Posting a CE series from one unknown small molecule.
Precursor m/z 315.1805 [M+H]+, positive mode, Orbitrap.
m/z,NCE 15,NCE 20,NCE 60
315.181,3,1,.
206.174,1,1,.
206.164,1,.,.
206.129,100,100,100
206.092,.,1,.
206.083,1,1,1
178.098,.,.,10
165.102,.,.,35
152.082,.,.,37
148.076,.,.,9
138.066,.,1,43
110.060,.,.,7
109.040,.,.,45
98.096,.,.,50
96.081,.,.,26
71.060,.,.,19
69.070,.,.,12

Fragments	206.129 C11H16N3O+; 165.102 C9H13N2O+; 152.082 C7H10N3O+; 138.066 C6H8N3O+; 109.040 C5H5N2O+; 98.096 C6H12N+; 96.081 C6H10N+; 69.070 C5H9+
Formula	C17H22N4O2
Smiles	Cc1cccnc1OCC1CCN(c2cc(=O)n(C)cn2)CC1
